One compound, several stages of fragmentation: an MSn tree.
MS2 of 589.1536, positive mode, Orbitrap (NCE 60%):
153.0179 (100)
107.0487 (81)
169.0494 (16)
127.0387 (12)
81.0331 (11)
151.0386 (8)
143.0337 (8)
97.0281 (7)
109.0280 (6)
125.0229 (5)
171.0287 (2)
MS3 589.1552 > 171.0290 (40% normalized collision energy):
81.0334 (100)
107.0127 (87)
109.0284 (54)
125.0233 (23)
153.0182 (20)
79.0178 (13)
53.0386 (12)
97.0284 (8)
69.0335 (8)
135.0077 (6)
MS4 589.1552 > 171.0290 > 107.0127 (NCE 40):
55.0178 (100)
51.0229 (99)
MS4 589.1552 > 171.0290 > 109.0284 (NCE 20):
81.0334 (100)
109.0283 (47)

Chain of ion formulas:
C28H29O14+ -(C21H22O9)-> C7H7O5+ -(CH4O3)-> C6H3O2+
C28H29O14+ -(C21H22O9)-> C7H7O5+ -(CH2O3)-> C6H5O2+
{"adduct": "[M+H]+", "formula": "C28H28O14", "class": "Phenylpropanoids and polyketides > Flavonoids > Flavonoid glycosides", "smiles": "O=C(OCC1OC(Oc2cc(O)c(C(=O)CCc3ccc(O)cc3)c(O)c2)C(O)C(O)C1O)c1cc(O)c(O)c(O)c1"}
